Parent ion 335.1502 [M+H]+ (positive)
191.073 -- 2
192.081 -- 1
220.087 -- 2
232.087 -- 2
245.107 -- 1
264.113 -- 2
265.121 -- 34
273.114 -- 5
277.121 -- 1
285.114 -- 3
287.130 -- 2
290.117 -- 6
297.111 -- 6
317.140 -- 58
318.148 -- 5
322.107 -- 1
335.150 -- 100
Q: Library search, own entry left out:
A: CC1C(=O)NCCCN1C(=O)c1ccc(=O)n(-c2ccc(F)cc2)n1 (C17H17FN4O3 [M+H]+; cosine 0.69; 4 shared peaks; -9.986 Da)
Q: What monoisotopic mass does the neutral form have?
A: 334.1430
Q: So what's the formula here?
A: C19H18N4O2
Q: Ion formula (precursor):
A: C19H19N4O2+
Q: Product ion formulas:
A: 318.148 C19H18N4O+; 317.140 C19H17N4O+; 273.114 C17H13N4+
Q: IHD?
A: 13
Q: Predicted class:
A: Benzenoids > Indanes
Q: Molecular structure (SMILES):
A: OCCn1cc(-c2ccc3c(c2)CCC3=NO)c(-c2ccncc2)n1
Q: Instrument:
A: Orbitrap ID-X, MSn scans merged into one pseudo-MS2
Q: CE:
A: stepped or merged NCE 20/40/45/60
